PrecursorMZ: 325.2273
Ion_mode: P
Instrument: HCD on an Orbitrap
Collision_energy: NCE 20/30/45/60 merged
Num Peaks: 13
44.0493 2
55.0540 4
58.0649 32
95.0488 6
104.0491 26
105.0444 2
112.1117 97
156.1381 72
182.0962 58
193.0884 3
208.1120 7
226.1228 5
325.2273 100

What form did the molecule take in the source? [M+H]+
If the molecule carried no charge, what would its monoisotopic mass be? 324.2202
Which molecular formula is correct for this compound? C21H28N2O
Peak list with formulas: 226.1228 C15H16NO+, 208.1120 C15H14N+, 182.0962 C13H12N+, 156.1381 C9H18NO+, 112.1117 C7H14N+, 104.0491 C7H6N+, 95.0488 C6H7O+, 58.0649 C3H8N+
How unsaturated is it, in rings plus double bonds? 9
Identify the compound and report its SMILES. OC(CN1CCCCCC1)CN(c1ccccc1)c1ccccc1
